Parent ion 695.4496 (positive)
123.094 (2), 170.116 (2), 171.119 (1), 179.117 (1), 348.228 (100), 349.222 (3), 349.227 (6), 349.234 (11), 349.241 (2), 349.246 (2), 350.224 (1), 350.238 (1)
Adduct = [2M+H]+
Neutral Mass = 347.2209
Formula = C19H29N3O3
Smiles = Cc1nn(C)c(C)c1CC(C)C(=O)N1C(C(=O)O)CC2CCCCC21
Instrument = Bruker timsTOF Pro 2
Collision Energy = 40 eV
Ccs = 265.4
